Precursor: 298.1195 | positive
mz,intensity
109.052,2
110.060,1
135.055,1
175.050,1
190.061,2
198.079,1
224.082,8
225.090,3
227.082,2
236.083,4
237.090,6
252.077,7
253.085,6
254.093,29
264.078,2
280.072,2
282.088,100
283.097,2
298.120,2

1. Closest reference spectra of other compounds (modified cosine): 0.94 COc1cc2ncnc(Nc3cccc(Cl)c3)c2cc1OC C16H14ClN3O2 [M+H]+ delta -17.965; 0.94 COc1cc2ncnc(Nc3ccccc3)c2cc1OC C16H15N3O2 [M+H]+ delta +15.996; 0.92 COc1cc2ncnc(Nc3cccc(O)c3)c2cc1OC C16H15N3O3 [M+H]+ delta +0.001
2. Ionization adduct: [M+H]+
3. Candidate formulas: C13H16FN3O4 (-0.9 ppm), C16H15N3O3 (+3.0 ppm), C8H16F5N3O3 (+3.5 ppm); 13 CHNOPSFCl formulas within 5 ppm
4. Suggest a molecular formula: C16H15N3O3
5. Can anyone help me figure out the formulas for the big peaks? 282.088 C15H12N3O3+; 254.093 C14H12N3O2+; 252.077 C14H10N3O2+; 236.083 C14H10N3O+; 224.082 C13H10N3O+
6. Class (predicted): Benzodiazines
7. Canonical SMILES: COc1cc2ncnc(Nc3ccc(O)cc3)c2cc1OC
8. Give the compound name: JANEX-1
9. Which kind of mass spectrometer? Orbitrap ID-X
10. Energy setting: NCE 60
